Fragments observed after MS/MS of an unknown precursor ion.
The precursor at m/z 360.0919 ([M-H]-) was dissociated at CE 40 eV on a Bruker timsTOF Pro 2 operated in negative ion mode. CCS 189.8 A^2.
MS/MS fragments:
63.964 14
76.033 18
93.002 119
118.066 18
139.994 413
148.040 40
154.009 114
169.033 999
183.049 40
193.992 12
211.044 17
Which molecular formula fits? C18H19NO5S
Enter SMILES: CCS(=O)(=O)c1ccc(C(=O)N(CC(=O)O)Cc2ccccc2)cc1
